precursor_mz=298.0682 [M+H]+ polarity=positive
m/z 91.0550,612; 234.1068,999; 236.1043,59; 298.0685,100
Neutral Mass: 297.0606
Candidate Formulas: C12H12F5NS (-0.5 ppm), C12H15N3O2S2 (+1.2 ppm), C7H16ClN7S2 (+4.1 ppm), C13H16NO3PS (+7.0 ppm), C6H11F4N3O6 (+8.5 ppm); 52 CHNOPSFCl formulas within 10 ppm
Formula: C12H15N3O2S2
Smiles: O=S(=O)(Cc1ccccc1)Nc1nnc(C(C)C)s1
Instrument: Bruker timsTOF Pro 2
Collision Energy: 20 eV
Ccs: 160.7
